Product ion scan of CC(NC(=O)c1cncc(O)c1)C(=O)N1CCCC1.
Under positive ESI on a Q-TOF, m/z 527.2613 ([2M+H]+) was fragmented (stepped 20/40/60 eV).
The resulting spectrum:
- 30-100%: 264.136 [C13H18N3O3+], 165.067 [C8H9N2O2+], 122.025 [C6H4NO2+]
- 5-30%: 72.082 [C4H10N+], 193.061 [C9H9N2O3+]
Ion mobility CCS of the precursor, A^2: 265.0
